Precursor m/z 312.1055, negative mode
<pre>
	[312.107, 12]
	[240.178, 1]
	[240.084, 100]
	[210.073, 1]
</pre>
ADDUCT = [M-H]-
NEUTRAL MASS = 313.1126
FORMULA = C15H17F2NO4
RDBE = 7
NAME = 3-{N-[(3,4-difluorophenyl)methyl]-1-(oxolan-2-yl)formamido}propanoic acid
SMILES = c1(F)cc(CN(CCC(=O)O)C(=O)C2CCCO2)ccc1F
INSTRUMENT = Bruker timsTOF Pro 2
COLLISION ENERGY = 20 eV
CCS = 173.7
